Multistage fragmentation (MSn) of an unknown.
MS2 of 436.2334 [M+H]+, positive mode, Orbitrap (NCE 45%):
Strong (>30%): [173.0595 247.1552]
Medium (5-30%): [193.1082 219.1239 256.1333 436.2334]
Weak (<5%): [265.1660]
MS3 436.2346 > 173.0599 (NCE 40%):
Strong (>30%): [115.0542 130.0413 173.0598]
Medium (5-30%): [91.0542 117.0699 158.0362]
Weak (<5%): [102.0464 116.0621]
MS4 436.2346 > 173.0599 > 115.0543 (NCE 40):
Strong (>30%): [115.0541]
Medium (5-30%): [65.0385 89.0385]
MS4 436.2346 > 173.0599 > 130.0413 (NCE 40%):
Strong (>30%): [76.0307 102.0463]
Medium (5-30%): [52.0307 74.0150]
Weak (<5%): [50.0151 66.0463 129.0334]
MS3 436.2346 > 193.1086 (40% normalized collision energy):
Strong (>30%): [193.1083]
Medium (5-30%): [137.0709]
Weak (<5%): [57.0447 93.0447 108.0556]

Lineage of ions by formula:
C24H30N5O3+ -(C13H21N5O)-> C11H9O2+ -(C2H2O2)-> C9H7+
C24H30N5O3+ -(C13H21N5O)-> C11H9O2+ -(C2H3O)-> C9H6O+
C24H30N5O3+ -(C15H17NO2)-> C9H13N4O+
FORMULA	C24H29N5O3
SMILES	CCc1ccc2occ(C(=O)NC3CCCN(c4cc(N5CCOCC5)ncn4)C3)c2c1
